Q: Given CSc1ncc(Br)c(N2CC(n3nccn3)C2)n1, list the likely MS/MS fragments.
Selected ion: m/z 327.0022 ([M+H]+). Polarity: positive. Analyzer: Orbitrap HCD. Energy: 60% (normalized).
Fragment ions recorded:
202.9273 = 100 <C5H4BrN2S+>; 243.9540 = 32 <C7H7BrN3S+>; 231.9540 = 31 <C6H7BrN3S+>; 178.0433 = 25 <C8H8N3S+>; 164.0276 = 21 <C7H6N3S+>; 216.9431 = 13 <C6H6BrN2S+>; 131.9442 = 11; 56.0494 = 9 <C3H6N+>; 257.9695 = 9 <C8H9BrN3S+>; 138.0246 = 7 <C6H6N2S+>; 158.9552 = 7 <C4H4BrN2+>; 106.0524 = 6; 131.0477 = 5; 107.0602 = 5; 211.9817 = 5 <C7H7BrN3+>; 124.0088 = 4 <C5H4N2S+>; 133.0634 = 4; 80.0493 = 4; 165.0356 = 4 <C7H7N3S+>; 132.0555 = 4.
